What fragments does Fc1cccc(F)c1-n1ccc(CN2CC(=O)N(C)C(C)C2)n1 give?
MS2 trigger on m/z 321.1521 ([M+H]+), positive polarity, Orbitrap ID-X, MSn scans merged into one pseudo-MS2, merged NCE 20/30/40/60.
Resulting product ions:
54.034 6 C3H4N+
63.023 26
72.081 13 C4H10N+
86.096 8 C5H12N+
100.018 18
125.020 9
126.028 9
140.031 54
141.026 9
148.031 14
152.031 6
153.038 65
166.046 8
193.057 100 C10H7F2N2+
293.157 20 C15H19F2N4+
321.152 16 C16H19F2N4O+
